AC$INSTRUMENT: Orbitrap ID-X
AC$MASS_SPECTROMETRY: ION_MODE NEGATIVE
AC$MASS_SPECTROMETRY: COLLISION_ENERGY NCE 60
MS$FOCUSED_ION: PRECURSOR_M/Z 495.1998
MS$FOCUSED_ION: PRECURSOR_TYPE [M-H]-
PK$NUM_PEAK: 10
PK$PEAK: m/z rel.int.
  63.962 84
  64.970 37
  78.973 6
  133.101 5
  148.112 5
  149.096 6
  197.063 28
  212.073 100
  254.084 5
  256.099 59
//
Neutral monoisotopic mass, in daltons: 496.2066. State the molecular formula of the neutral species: C24H36N2O5S2. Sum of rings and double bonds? 8. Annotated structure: Cc1cc(C)c(C)c(S(=O)(=O)NCCN(CCO)S(=O)(=O)c2c(C)c(C)cc(C)c2C)c1C.
